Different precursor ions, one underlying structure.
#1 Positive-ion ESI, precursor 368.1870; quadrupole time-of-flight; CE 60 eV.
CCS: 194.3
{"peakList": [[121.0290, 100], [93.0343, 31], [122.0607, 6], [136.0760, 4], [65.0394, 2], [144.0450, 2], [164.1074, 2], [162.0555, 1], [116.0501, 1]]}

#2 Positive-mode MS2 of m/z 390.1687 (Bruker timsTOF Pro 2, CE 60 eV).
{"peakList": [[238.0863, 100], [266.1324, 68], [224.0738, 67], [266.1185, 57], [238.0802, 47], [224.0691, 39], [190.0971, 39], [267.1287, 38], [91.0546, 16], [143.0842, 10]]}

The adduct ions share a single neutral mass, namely 367.1797 from 368.1870 as [M+H]+; 367.1795 from 390.1687 as [M+Na]+.
{"formula": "C22H25NO4", "fragments": "from the [M+Na]+ precursor, 266.1185 C17H16NO2+, 238.0863 C15H12NO2+, 224.0691 C12H11NNaO2+, 91.0546 C7H7+", "smiles": "CC1CCN(C(=O)c2ccc(OC3CCOCC3)cc2)c2c(O)cccc21"}
